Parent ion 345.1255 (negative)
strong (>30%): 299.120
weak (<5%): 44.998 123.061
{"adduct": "[M+HCOO]-", "neutral_mass": "300.1274", "candidate_formulas": "C17H17FN2O2 (-0.4 ppm), C14H21ClF4 (+1.7 ppm), C12H17F5N2O (+4.0 ppm), C14H18F2N2O3 (-4.2 ppm); 19 CHNOPSFCl formulas within 5 ppm", "formula": "C17H17FN2O2", "fragments": "299.120 C17H16FN2O2-; 123.061 C8H8F-", "neutral_losses": "CH2O2 (formic acid from the adduct) to 299.120", "smiles": "CC(C(=O)Nc1cnc2c(c1)COCC2)c1cccc(F)c1", "instrument": "Orbitrap ID-X", "collision_energy": "NCE 15/20/60 merged"}
